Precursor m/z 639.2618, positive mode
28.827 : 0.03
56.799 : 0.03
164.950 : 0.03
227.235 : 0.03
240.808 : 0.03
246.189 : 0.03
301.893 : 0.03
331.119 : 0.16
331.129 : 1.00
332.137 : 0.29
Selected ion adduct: [2M+Na]+. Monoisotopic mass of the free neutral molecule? 308.1372. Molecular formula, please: C15H20N2O5. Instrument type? Bruker timsTOF Pro 2. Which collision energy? 20 eV. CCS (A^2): 266.4.
